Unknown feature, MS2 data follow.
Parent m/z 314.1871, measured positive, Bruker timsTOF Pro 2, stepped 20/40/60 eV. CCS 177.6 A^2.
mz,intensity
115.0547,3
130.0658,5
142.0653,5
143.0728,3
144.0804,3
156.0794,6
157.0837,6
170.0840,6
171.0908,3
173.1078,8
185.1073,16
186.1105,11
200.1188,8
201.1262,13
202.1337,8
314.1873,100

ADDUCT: [M+H]+
NEUTRAL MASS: 313.1790
FORMULA: C18H23N3O2
RDBE: 9
SMILES: CN(C)c1cc(CNC(=O)C2CCCOC2)c2ccccc2n1
NAME: N-{[2-(dimethylamino)quinolin-4-yl]methyl}oxane-3-carboxamide
